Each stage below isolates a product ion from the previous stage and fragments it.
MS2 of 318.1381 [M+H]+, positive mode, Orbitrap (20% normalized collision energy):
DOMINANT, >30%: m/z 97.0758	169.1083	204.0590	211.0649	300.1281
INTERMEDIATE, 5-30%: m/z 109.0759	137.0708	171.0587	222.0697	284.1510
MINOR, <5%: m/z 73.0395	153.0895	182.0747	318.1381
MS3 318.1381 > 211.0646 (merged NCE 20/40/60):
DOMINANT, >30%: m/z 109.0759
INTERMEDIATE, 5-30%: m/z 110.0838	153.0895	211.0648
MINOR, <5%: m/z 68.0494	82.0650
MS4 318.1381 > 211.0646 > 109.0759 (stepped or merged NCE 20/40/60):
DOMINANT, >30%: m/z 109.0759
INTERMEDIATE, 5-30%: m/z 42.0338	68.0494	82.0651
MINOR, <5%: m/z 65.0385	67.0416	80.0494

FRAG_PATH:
C15H20N5OS+ -(C7H9N)-> C8H11N4OS+ -(C2H2N2OS)-> C6H9N2+
1. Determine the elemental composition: C15H19N5OS
2. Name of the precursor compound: 2-[(3,5-dimethyl-1H-pyrazol-1-yl)acetyl]-N-(3-methylphenyl)hydrazinecarbothioamide
3. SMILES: Cc1cccc(NC(=S)NNC(=O)Cn2nc(C)cc2C)c1
